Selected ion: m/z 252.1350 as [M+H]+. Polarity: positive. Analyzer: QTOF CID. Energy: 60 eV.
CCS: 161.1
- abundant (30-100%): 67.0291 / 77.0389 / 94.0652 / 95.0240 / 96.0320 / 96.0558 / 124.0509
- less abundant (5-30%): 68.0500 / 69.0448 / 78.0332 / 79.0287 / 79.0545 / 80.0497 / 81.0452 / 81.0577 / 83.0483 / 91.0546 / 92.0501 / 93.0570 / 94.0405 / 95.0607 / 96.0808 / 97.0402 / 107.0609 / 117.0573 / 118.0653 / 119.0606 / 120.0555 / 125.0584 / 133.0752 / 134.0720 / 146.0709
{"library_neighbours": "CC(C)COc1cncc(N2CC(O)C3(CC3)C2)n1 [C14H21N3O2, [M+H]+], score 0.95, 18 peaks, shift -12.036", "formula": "C12H17N3O3", "precursor_ion": "C12H18N3O3+", "fragments": "124.0509 C5H6N3O+; 96.0320 C4H4N2O+; 95.0240 C4H3N2O+", "groups": "alcohol; pyrrolidine", "smiles": "c1(OCCO)cncc(N2CC(O)C3(CC3)C2)n1", "name": "5-[6-(2-hydroxyethoxy)pyrazin-2-yl]-5-azaspiro[2.4]heptan-7-ol"}
